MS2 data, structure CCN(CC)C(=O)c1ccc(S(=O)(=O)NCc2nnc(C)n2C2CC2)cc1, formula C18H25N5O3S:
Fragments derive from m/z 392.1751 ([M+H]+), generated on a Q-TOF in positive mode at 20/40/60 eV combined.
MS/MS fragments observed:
No.                m/z                relative abundance
1                  124.0874           3
2                  132.0449           26
3                  136.0873           26
4                  148.1125           5
5                  176.1076           3
6                  177.1150           5
7                  255.1245           20
8                  392.1756           100
CCS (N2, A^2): 186.2
